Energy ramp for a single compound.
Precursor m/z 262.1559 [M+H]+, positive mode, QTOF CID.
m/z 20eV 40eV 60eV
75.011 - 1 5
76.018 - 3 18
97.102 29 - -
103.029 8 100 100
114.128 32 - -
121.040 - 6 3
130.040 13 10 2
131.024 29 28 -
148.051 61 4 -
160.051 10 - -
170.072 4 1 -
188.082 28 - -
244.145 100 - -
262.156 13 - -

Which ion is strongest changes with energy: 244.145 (C14H18N3O+) at the low end, 103.029 (C6H3N2+) at the high end.
FORMULA: C14H19N3O2
SMILES: N#Cc1ccc(C(=O)NC(CO)CC(C)(C)C)nc1
NAME: 5-cyano-N-(1-hydroxy-4,4-dimethylpentan-2-yl)pyridine-2-carboxamide
